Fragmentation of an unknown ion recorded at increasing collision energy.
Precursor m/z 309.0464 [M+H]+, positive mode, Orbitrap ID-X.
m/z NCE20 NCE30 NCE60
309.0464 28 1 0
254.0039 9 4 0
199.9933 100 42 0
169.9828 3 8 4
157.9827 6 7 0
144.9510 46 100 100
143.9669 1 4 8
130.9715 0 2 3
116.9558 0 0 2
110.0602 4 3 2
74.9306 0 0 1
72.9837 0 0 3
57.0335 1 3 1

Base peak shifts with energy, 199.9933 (C8H7ClNOS+) first, then 144.9510 (C5H2ClOS+) at the top of the ramp.
FORMULA	C14H13ClN2O2S
SMILES	Cc1cc(OC2CN(C(=O)c3ccc(Cl)s3)C2)ccn1
